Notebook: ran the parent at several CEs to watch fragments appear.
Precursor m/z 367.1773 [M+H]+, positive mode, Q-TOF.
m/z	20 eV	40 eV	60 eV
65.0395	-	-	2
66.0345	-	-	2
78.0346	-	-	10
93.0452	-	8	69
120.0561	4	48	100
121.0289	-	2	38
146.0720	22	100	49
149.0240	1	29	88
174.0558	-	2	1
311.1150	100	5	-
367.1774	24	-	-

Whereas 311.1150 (C16H15N4O3+) is the most intense fragment under gentle conditions, 120.0561 (C6H6N3+) prevails under harsh ones.
1. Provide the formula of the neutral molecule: C20H22N4O3
2. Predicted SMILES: CC(NC(=O)c1cccc(C(=O)OC(C)(C)C)c1)c1nnc2ccccn12
